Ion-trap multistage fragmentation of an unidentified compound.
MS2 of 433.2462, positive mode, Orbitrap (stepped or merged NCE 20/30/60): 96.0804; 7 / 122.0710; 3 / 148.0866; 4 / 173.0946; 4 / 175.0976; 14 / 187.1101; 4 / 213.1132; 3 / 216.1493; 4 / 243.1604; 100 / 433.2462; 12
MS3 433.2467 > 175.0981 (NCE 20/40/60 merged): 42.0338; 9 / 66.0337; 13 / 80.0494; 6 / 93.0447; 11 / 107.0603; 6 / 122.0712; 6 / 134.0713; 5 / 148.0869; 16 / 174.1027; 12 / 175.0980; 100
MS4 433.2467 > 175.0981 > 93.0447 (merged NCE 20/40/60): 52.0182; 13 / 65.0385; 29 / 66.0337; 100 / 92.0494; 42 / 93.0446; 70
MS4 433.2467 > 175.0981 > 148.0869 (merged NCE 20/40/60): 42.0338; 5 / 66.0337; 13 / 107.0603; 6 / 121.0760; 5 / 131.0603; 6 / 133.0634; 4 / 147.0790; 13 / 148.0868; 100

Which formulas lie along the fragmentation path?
C23H29N8O+ -(C14H18N4O)-> C9H11N4+ -(C4H6N2)-> C5H5N2+
C23H29N8O+ -(C14H18N4O)-> C9H11N4+ -(CHN)-> C8H10N3+
Question: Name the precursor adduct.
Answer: [M+H]+
Question: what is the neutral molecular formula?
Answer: C23H28N8O
Question: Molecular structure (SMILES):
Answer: Cc1cc(N2CCC(COc3cc(-n4nc(C)cc4C)ncn3)CC2)n2nc(C)cc2n1
